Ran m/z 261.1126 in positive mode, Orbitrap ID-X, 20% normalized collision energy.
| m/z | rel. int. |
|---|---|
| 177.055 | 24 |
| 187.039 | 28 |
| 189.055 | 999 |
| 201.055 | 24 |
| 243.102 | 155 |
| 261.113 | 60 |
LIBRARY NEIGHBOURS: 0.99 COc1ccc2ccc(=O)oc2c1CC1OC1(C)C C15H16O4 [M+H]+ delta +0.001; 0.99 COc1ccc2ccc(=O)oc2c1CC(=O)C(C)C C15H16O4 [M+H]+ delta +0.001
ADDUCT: [M+H-H2O]+
NEUTRAL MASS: 278.1154
CANDIDATE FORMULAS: C16H22S2 (-1.5 ppm), C15H18O5 (+1.7 ppm), C9H11FN10 (+2.4 ppm); 11 CHNOPSFCl formulas within 5 ppm
FORMULA: C15H18O5
PRECURSOR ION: C15H17O4+
NP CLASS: Shikimates and Phenylpropanoids > Coumarins > Simple coumarins
SMILES: COc1ccc2ccc(=O)oc2c1CC(O)C(C)(C)O
NAME: Meranzin
MAIN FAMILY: Rutaceae
